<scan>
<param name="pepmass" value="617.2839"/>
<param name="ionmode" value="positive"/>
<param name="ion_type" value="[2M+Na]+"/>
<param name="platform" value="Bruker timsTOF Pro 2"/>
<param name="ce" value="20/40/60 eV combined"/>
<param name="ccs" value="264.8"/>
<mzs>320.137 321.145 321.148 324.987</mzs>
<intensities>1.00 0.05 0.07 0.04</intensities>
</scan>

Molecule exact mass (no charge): 297.1477. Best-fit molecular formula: C17H19N3O2. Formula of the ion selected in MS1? C34H38N6NaO4+.
